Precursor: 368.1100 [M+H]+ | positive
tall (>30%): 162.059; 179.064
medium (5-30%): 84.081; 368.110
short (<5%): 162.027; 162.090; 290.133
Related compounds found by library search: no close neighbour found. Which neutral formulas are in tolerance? C16H21N3O3S2 (+0.8 ppm), C9H18F4N5O4P (-1.4 ppm), C19H17F4NS (+2.6 ppm), C12H25F3NO2PS2 (+2.9 ppm); 61 CHNOPSFCl formulas within 5 ppm. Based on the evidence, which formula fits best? C16H21N3O3S2. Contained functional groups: amide, sulfonamide, benzene ring, piperidine, thiazole. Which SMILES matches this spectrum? Cc1cc(C)c2sc(NC(=O)C3CCCCN3S(C)(=O)=O)nc2c1. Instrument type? Orbitrap ID-X. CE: NCE 30.
